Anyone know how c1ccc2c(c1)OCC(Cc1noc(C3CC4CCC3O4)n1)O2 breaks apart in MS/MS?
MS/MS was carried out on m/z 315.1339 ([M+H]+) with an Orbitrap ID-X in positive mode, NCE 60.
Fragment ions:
53.0383 (18), 67.0539 (15), 69.0695 (10), 79.0539 (100), 80.0491 (14), 81.0331 (41), 83.0600 (47), 95.0488 (27), 108.0440 (10), 120.0440 (27), 122.0596 (15), 133.0518 (10), 137.0594 (13), 146.0597 (16), 150.0546 (27), 191.0811 (15)
